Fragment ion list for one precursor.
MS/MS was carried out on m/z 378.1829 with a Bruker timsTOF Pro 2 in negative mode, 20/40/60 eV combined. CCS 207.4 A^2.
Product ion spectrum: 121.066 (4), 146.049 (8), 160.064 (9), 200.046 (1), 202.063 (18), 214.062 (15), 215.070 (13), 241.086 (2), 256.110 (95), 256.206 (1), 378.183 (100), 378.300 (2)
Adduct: [M-H]-
Formula: C22H25N3O3
Smiles: Cc1cccc(C)c1OC1CCN(C(=O)c2ccc3c(c2)[nH]c(=O)n3C)CC1
